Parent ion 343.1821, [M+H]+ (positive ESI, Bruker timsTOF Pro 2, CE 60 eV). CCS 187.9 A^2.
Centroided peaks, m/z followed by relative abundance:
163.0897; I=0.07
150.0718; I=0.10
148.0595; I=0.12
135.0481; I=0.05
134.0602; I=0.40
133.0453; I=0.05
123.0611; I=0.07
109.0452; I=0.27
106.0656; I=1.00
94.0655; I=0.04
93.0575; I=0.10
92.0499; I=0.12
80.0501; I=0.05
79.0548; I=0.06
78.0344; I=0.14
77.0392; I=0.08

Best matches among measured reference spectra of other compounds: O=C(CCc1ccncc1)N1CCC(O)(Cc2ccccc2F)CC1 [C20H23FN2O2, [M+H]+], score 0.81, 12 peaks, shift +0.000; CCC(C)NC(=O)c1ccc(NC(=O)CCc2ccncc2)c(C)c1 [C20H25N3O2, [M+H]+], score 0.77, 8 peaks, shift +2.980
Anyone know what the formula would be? C20H23FN2O2
Molecular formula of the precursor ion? C20H24FN2O2+
For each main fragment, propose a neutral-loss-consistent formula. 150.0718 C9H9FN+; 134.0602 C8H8NO+; 133.0453 C9H6F+; 123.0611 C8H8F+; 109.0452 C7H6F+; 106.0656 C7H8N+; 93.0575 C6H7N+; 92.0499 C6H6N+
RDB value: 10
Identified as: 1-{4-[(2-fluorophenyl)methyl]-4-hydroxypiperidin-1-yl}-3-(pyridin-3-yl)propan-1-one
Write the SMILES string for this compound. O=C(CCc1cccnc1)N1CCC(O)(Cc2ccccc2F)CC1
